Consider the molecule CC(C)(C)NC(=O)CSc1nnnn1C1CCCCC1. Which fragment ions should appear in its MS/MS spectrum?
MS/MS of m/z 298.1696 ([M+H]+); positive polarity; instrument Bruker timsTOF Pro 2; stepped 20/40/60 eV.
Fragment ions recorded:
83.086 5 C6H11+
87.002 14
90.001 26 C2H4NOS+
101.042 6
115.008 50 C2H3N4S+
143.003 49 C3H3N4OS+
146.064 10 C6H12NOS+
160.029 100 C3H6N5OS+
216.092 17 C7H14N5OS+
225.081 10 C9H13N4OS+
242.107 67 C9H16N5OS+
298.170 31 C13H24N5OS+
Collision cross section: 176.0
